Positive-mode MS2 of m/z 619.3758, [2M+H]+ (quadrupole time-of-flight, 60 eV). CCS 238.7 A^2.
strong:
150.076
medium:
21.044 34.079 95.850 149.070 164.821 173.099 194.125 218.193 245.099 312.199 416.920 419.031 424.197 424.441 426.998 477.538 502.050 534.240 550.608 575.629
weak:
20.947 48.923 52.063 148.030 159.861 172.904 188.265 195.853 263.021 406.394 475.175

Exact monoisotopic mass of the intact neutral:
309.1841
Formula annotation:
C19H23N3O
Assign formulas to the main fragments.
173.099 C12H13O+
Elucidated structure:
C1CCCc2c(C(=O)N3CCc4cc(C)cc(C)c4C3)cnn21
